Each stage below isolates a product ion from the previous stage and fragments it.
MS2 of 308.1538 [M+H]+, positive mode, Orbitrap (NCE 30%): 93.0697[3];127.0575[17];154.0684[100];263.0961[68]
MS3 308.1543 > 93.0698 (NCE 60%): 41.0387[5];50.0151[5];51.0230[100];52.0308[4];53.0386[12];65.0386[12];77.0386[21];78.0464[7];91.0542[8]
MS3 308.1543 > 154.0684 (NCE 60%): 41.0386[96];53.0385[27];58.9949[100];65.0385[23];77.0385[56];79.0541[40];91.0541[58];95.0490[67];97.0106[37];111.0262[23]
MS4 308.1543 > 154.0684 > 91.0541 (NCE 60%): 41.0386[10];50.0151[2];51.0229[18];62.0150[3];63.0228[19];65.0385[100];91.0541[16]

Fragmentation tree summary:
C14H22N5OS+ -(C6H10N4O)-> C8H12NS+
1. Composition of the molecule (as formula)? C14H21N5OS
2. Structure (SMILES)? CN(C)C(=O)c1cn[nH]c1NCc1ncc(C(C)(C)C)s1
